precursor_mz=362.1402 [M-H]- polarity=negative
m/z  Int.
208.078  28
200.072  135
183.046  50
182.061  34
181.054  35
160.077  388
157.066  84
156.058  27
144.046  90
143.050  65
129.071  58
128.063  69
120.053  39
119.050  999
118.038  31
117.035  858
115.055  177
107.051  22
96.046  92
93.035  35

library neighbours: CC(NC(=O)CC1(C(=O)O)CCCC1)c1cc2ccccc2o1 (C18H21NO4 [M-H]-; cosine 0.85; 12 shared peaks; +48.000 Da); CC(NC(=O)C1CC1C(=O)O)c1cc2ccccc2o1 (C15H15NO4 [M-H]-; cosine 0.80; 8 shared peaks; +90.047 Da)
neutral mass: 363.1471
candidate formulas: C22H21NO4 (+1.2 ppm), C23H17N5 (-2.5 ppm), C15H18FN7O3 (+5.4 ppm), C9H21ClF3N9O (-9.6 ppm); 77 CHNOPSFCl formulas within 10 ppm
formula: C22H21NO4
groups: carboxylic acid; amide; benzene ring; furan
smiles: CC(NC(=O)CC1(C(=O)O)Cc2ccccc2C1)c1cc2ccccc2o1
instrument: Bruker timsTOF Pro 2
collision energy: 60 eV
ccs: 193.8
